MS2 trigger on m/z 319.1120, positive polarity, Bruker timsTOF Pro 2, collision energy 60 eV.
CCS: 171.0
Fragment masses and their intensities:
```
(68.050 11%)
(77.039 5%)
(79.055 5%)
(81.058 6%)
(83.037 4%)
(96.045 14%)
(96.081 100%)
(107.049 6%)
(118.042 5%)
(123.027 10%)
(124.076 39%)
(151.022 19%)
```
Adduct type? [M+H]+
Q: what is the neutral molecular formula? C16H18N2O3S
Structure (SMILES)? O=C(NC1CC(=O)N(C2CC2)C1)C1CSc2ccccc2O1
